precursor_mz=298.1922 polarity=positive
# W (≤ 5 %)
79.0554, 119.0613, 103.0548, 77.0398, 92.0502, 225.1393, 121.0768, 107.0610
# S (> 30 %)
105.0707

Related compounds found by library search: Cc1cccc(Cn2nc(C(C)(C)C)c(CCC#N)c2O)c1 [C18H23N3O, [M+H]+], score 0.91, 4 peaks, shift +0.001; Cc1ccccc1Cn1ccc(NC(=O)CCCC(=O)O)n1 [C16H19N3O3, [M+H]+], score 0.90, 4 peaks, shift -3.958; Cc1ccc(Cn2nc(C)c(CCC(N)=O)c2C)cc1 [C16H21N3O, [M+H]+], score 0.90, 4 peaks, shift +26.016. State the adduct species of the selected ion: [M+H]+. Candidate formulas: C15H24FN3O2 (-1.1 ppm), C18H23N3O (+2.7 ppm), C17H28ClNO (-3.4 ppm), C8H21F2N9O (+4.1 ppm), C14H29ClFNO2 (-7.3 ppm); 14 CHNOPSFCl formulas within 10 ppm. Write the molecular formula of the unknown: C18H23N3O. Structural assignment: Cc1ccccc1CN(CC(=O)N(C)C)Cc1ccccn1. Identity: N,N-dimethyl-2-{[(2-methylphenyl)methyl][(pyridin-2-yl)methyl]amino}acetamide. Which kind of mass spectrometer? Bruker timsTOF Pro 2. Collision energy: 40 eV. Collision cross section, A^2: 166.4.
